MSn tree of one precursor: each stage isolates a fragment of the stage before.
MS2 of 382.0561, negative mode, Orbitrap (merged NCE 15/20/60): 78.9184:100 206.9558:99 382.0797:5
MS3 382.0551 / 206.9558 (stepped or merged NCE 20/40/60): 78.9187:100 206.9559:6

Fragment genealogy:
C19H17BrN3O-, minus C11H13NO gives C8H4BrN2-
ADDUCT	[M-H]-
FORMULA	C19H18BrN3O
CLASS	Halopyridines
SMILES	CCCC(NC(=O)C(C#N)=Cc1cccc(Br)n1)c1ccccc1
